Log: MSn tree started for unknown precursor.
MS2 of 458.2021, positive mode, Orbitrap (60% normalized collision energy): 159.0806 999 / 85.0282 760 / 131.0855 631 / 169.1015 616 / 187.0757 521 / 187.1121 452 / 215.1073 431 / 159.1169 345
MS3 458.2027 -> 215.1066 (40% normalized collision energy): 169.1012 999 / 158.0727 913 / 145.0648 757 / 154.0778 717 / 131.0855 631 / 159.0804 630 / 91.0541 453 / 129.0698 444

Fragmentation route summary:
C21H32NO10+ -(C7H17NO8)-> C14H15O2+
Name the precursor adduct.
[M+NH4]+
Chemical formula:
C21H28O10
What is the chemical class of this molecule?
Organooxygen compounds / Carbohydrates and carbohydrate conjugates
Common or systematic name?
Cichorioside B
Connectivity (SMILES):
CC1=C2C(=O)C=C(COC3OC(CO)C(O)C(O)C3O)C2C2OC(=O)C(C)C2C(O)C1
